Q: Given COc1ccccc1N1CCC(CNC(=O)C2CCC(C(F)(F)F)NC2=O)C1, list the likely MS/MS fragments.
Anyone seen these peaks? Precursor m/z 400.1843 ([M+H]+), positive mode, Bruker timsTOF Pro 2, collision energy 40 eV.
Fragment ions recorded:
Peak m/z | Height
84.081 | 5
120.045 | 4
121.053 | 9
136.076 | 39
159.105 | 2
162.092 | 7
174.092 | 3
175.099 | 3
176.107 | 9
188.107 | 18
190.123 | 52
194.043 | 14
196.058 | 7
207.149 | 77
233.129 | 100
400.185 | 15
Collision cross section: 188.4
